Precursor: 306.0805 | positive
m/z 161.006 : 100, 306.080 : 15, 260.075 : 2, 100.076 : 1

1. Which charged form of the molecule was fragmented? [M+H]+
2. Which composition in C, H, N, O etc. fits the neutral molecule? C15H15NO4S
3. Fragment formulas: 161.006 C9H5OS+
4. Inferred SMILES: COC1(C(=O)O)CCN(C(=O)c2csc3ccccc23)C1
5. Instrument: Bruker timsTOF Pro 2
6. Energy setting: 20 eV
